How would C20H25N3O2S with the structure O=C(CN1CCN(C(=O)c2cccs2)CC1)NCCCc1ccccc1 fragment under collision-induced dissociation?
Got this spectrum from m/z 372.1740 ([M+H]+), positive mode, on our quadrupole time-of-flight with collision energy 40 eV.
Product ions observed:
98.0850 2
99.0927 13
110.9907 100
154.0329 29
180.0482 10
209.0751 64
CCS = 193.4
